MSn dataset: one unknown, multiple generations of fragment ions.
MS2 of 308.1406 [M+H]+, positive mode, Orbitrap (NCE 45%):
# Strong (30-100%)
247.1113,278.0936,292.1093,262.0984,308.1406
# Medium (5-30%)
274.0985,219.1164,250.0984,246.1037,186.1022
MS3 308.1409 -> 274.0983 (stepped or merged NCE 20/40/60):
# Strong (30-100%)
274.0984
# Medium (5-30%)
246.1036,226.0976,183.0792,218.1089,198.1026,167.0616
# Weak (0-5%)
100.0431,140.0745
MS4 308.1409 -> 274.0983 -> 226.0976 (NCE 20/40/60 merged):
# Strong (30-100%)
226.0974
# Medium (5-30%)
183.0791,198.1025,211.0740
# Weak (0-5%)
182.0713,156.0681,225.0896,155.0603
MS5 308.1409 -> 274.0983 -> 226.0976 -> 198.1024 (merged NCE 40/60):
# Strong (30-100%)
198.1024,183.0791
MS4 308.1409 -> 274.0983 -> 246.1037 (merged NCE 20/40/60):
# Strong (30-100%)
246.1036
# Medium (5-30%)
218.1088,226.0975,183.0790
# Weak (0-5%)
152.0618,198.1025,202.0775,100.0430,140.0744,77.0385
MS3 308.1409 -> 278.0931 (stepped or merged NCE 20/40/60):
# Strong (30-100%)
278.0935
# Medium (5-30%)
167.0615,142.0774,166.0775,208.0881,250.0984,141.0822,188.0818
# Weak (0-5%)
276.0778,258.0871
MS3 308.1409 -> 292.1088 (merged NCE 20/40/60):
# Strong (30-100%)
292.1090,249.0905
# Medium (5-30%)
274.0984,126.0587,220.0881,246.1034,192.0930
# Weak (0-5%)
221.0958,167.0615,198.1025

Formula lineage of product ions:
C15H19FN3O3+ -(CH6O)-> C14H13FN3O2+ -(CHFO)-> C13H12N3O+ -(CO)-> C12H12N3+
C15H19FN3O3+ -(CH6O)-> C14H13FN3O2+ -(CO)-> C13H13FN3O+
C15H19FN3O3+ -(C2H6)-> C13H13FN3O3+
C15H19FN3O3+ -(CH4)-> C14H15FN3O3+
- Neutral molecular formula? C15H18FN3O3
- Any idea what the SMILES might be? CCc1ncnc(Nc2cc(OC)c(OC)c(OC)c2)c1F
